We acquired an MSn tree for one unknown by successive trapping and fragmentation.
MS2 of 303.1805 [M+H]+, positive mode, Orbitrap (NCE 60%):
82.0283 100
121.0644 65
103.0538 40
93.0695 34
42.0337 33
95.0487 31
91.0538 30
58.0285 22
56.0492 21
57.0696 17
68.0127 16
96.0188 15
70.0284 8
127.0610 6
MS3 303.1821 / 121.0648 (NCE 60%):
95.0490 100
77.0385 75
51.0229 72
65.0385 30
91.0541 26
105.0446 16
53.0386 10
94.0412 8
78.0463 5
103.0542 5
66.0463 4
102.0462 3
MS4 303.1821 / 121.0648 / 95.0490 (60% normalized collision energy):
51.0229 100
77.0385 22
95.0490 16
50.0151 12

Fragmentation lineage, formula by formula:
C16H23N4O2+, minus C8H14N4O gives C8H9O+, minus C2H2 gives C6H7O+
Formula: C16H22N4O2
Smiles: CC(c1cccc(O)c1)N(C)C(=O)c1cn(C(C)(C)C)nn1
